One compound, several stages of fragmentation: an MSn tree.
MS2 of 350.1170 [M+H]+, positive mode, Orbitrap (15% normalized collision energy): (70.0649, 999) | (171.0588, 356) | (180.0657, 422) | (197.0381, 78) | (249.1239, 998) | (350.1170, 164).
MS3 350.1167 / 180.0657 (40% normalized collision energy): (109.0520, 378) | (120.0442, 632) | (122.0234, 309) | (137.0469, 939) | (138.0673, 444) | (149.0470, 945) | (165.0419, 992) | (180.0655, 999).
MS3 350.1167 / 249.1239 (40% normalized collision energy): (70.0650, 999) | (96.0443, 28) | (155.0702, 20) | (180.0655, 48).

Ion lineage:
C16H20N3O4S+, minus C7H10N2OS gives C9H10NO3+
C16H20N3O4S+, minus C3H3NOS gives C13H17N2O3+
Formula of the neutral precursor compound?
C16H19N3O4S
Report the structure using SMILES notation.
COc1cc(NC(=O)N2CCC(Oc3nccs3)C2)cc(OC)c1
Name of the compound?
N-(3,5-dimethoxyphenyl)-3-(1,3-thiazol-2-yloxy)pyrrolidine-1-carboxamide
